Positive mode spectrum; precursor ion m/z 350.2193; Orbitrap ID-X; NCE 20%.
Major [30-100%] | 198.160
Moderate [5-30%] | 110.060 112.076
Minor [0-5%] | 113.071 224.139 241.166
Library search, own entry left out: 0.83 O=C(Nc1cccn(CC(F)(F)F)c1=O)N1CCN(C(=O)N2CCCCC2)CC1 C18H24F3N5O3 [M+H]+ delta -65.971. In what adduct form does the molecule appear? [M+H]+. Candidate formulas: C17H27N5O3 (+1.8 ppm), C15H29F2N5S (+2.4 ppm), C15H32N3O4P (-2.9 ppm), C12H28ClN9O (+4.3 ppm); 8 CHNOPSFCl formulas within 5 ppm. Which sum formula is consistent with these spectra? C17H27N5O3. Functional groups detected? urea; piperidine; piperazine. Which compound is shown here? N-[(2-ethyl-1,3-oxazol-5-yl)methyl]-4-(piperidine-1-carbonyl)piperazine-1-carboxamide. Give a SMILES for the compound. C1CN(C(=O)NCc2cnc(CC)o2)CCN1C(=O)N1CCCCC1.
